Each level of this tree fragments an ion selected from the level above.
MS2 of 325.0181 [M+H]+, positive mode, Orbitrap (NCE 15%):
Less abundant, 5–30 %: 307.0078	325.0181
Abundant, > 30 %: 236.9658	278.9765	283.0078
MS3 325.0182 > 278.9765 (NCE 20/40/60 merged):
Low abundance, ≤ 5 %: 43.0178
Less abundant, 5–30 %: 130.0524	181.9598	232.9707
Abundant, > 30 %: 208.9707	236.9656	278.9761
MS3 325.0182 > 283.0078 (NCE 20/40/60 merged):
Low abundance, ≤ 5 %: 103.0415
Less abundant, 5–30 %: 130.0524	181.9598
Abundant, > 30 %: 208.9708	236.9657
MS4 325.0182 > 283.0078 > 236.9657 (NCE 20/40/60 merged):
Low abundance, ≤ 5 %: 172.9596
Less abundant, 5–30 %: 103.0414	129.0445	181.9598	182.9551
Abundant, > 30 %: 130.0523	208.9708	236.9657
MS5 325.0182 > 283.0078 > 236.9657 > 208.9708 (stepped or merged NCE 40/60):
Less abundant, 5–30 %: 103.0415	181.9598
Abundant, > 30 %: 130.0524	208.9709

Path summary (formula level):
C13H14BrN2O3+ -(C2H6O)-> C11H8BrN2O2+
C13H14BrN2O3+ -(C2H2O)-> C11H12BrN2O2+ -(C2H6O)-> C9H6BrN2O+ -(CO)-> C8H6BrN2+
Elemental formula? C13H13BrN2O3. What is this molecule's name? ethyl 3-(acetylamino)-5-bromo-1H-indole-2-carboxylate. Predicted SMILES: CCOC(=O)c1[nH]c2ccc(Br)cc2c1NC(C)=O.
